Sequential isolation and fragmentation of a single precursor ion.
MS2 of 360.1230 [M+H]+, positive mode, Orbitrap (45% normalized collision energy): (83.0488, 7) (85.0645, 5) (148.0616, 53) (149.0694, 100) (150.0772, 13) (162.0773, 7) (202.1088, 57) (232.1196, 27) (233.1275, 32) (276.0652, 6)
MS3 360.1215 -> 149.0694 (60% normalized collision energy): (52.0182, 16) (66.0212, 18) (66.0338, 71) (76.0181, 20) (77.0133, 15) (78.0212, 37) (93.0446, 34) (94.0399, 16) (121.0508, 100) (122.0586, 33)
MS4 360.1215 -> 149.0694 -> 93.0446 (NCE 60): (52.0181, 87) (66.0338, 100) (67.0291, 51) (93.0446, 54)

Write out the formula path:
C17H19ClN5O2+ -(C11H12ClO2)-> C6H7N5+
Question: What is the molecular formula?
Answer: C17H18ClN5O2
Question: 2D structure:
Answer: Nc1ncnc2c1c(COc1cccc(Cl)c1)nn2C1CCOCC1
